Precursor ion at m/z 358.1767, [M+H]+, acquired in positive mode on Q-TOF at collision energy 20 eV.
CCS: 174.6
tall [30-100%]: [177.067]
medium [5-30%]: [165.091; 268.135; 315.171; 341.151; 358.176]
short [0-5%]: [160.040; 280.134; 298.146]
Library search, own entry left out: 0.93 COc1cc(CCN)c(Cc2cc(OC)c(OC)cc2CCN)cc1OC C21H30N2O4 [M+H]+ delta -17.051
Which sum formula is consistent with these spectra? C19H23N3O4
Functional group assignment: amide; methoxy; urea; benzene ring
Deduced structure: COc1ccc(CCNC(=O)c2ccc(CNC(N)=O)cc2)cc1OC
Structure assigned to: 4-[(carbamoylamino)methyl]-N-[2-(3,4-dimethoxyphenyl)ethyl]benzamide
